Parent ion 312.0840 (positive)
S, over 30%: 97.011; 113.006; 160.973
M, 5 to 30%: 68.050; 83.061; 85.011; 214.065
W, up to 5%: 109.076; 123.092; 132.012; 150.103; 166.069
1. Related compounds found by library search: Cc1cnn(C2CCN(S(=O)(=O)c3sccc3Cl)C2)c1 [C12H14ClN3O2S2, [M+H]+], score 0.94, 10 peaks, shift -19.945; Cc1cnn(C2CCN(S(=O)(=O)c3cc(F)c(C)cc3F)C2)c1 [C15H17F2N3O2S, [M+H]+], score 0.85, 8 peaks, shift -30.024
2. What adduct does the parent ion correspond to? [M+H]+
3. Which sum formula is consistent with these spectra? C13H17N3O2S2
4. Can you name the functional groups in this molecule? sulfonamide; pyrrolidine; thiophene; pyrazole
5. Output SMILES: Cc1csc(S(=O)(=O)N2CCC(n3cc(C)cn3)C2)c1
6. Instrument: Bruker timsTOF Pro 2
7. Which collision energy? 40 eV
8. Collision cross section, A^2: 168.9
